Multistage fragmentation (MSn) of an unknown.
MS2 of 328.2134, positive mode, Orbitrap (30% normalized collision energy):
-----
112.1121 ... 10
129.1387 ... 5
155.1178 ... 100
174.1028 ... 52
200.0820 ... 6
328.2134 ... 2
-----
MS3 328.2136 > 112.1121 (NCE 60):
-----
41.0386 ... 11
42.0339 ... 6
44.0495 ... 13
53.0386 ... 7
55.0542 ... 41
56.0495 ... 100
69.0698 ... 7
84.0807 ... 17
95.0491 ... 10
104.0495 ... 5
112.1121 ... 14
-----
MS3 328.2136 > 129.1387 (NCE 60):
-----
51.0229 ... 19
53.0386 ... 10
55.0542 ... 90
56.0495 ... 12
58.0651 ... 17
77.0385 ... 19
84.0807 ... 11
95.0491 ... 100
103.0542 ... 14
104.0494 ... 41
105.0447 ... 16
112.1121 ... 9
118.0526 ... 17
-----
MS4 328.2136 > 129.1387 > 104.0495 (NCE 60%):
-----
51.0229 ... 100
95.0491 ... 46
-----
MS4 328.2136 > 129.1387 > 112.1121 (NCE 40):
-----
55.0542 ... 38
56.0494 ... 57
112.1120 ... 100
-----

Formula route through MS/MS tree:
C18H26N5O+ -(C11H12N4O)-> C7H14N+
C18H26N5O+ -(C11H9N3O)-> C7H17N2+ -(H11N)-> C7H6N+
C18H26N5O+ -(C11H9N3O)-> C7H17N2+ -(H3N)-> C7H14N+
Q: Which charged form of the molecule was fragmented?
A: [M+H]+
Q: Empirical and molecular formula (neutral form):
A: C18H25N5O
Q: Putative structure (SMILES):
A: CCN1CCC(NC(=O)Nc2ccnn2-c2ccccc2C)CC1
Q: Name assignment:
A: 1-(1-ethylpiperidin-4-yl)-3-[1-(2-methylphenyl)-1H-pyrazol-5-yl]urea
